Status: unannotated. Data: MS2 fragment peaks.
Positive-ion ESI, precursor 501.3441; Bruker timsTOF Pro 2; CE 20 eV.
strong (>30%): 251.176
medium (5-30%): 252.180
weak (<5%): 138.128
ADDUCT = [2M+H]+
FORMULA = C14H22N2O2
RDBE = 5
SMILES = CC(=O)N1CC(C(=O)N2CCC3(CCC3)CC2)C1
NAME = 1-(3-{7-azaspiro[3.5]nonane-7-carbonyl}azetidin-1-yl)ethan-1-one
